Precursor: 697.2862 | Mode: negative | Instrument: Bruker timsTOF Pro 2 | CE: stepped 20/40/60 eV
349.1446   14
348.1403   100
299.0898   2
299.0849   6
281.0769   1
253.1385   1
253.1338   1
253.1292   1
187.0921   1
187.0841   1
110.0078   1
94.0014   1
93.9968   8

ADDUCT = [2M-H]-
FORMULA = C17H23N3O3S
FRAGMENTS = 93.9968 CH4NO2S-
GROUPS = amide, sulfonamide, benzene ring, indole, piperidine
SMILES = CNS(=O)(=O)C1CCN(C(=O)c2cc3c(C)cc(C)cc3[nH]2)CC1
NAME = 1-(4,6-dimethyl-1H-indole-2-carbonyl)-N-methylpiperidine-4-sulfonamide
